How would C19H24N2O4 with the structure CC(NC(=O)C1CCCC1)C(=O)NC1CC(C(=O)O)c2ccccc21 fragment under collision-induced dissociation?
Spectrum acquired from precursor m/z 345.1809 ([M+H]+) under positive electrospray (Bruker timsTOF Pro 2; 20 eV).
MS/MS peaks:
<pre>
• 115.0546 (rel. int. 8) <C9H7+>
• 133.0651 (rel. int. 19) <C9H9O+>
• 140.1074 (rel. int. 27) <C8H14NO+>
• 161.0600 (rel. int. 100) <C10H9O2+>
• 168.1022 (rel. int. 93) <C9H14NO2+>
• 178.0865 (rel. int. 75) <C10H12NO2+>
• 185.1290 (rel. int. 18) <C9H17N2O2+>
• 345.1816 (rel. int. 8) <C19H25N2O4+>
</pre>
